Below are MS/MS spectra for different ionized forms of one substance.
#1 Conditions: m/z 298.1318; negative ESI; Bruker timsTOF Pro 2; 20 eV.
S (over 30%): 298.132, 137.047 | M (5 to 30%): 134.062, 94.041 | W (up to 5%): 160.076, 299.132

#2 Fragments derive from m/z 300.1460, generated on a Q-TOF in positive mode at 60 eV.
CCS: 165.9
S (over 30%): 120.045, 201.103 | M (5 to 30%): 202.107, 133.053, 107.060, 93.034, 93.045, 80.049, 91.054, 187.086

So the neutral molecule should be 299.1391 from 298.1318 as [M-H]-, 299.1387 from 300.1460 as [M+H]+.
Molecular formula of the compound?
C15H17N5O2
Q: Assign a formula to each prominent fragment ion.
from the [M+H]+ precursor, 133.053 C6H5N4+, 120.045 C7H6NO+, 93.034 C6H5O+, 80.049 C5H6N+
Compound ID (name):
6-[4-(2-hydroxyphenyl)piperazin-1-yl]pyrazine-2-carboxamide
Proposed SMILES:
NC(=O)c1cncc(N2CCN(c3ccccc3O)CC2)n1
